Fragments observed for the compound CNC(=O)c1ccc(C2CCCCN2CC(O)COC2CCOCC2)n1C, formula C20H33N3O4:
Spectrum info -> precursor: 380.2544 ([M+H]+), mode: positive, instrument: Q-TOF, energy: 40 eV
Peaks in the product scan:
strong (>30%): 148.113 205.134
medium (5-30%): 83.049 94.066 120.081 134.097 151.087 160.113 162.129 174.092 176.107 192.102 203.119 247.145
weak (<5%): 67.054 82.065
